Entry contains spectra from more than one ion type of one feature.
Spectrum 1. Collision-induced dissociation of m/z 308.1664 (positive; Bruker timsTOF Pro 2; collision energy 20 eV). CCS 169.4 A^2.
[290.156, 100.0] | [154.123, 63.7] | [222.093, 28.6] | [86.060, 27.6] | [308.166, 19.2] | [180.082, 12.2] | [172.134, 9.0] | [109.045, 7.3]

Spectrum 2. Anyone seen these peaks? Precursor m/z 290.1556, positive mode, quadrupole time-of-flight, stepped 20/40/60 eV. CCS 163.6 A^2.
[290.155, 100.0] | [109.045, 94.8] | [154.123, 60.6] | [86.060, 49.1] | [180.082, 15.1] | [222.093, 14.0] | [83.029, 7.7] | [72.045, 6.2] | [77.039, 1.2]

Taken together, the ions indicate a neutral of 307.1591 from 308.1664 as [M+H]+, 307.1589 from 290.1556 as [M+H-H2O]+.
{"formula": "C17H22FNO3", "fragments": "from the [M+H]+ precursor, 290.156 C17H21FNO2+; 222.093 C12H13FNO2+; 180.082 C10H11FNO+; 154.123 C9H16NO+; 86.060 C4H8NO+", "smiles": "O=C(Cc1ccc(F)cc1)N1CCOCC1C1CCCC1O"}
